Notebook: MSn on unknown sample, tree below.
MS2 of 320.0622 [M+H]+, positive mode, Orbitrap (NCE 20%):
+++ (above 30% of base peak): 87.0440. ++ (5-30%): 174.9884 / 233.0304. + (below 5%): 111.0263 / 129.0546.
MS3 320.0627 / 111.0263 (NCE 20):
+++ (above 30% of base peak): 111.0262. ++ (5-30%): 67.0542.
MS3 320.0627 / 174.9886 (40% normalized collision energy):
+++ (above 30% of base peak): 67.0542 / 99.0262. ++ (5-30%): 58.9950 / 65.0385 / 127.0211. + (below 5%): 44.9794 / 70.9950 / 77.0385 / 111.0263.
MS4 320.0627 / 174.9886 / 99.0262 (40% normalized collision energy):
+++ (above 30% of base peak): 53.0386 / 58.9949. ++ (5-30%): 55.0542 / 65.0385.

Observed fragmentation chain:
C12H18NO5S2+, minus C6H11NO5S gives C6H7S+
C12H18NO5S2+, minus C6H11NO3 gives C6H7O2S2+, minus CO2S gives C5H7S+
1. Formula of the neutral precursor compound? C12H17NO5S2
2. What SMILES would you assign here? Cc1cc(S(=O)(=O)NC(=O)CC2OCCCO2)sc1C
